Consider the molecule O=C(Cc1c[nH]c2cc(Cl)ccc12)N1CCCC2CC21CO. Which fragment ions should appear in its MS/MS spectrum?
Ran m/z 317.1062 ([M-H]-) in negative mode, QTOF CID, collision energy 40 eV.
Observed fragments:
S [30-100%]: 162.0116 [C9H5ClN-]	164.0274 [C9H7ClN-]	190.0067 [C10H5ClNO-]	317.1075 [C17H18ClN2O2-]
M [5-30%]: 124.0767 [C7H10NO-]	150.0118 [C8H5ClN-]	192.0214 [C10H7ClNO-]	251.1188 [C16H15N2O-]	287.0966 [C16H16ClN2O-]
W [0-5%]: 106.0668 [C7H8N-]	108.0820 [C7H10N-]	128.0505 [C9H6N-]	176.0261 [C10H7ClN-]	208.0178	219.0336 [C11H8ClN2O-]	271.1013 [C16H16ClN2-]	299.0950 [C17H16ClN2O-]
